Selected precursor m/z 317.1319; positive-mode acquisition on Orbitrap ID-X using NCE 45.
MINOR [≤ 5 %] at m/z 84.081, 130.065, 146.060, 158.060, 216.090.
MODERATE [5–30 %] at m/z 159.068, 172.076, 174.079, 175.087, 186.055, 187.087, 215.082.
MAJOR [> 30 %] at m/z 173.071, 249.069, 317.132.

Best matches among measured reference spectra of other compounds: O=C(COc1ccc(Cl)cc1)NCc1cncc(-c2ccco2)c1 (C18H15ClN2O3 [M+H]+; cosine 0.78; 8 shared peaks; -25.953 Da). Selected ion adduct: [M+H]+. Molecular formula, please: C17H20N2O2S. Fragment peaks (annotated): 249.069 C12H13N2O2S+; 215.082 C12H11N2O2+; 187.087 C11H11N2O+; 186.055 C11H8NO2+; 175.087 C10H11N2O+; 174.079 C10H10N2O+; 173.071 C10H9N2O+; 159.068 C10H9NO+. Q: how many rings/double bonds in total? 9. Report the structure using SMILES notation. O=C(CSC1CCCC1)NCc1ccnc(-c2ccco2)c1.
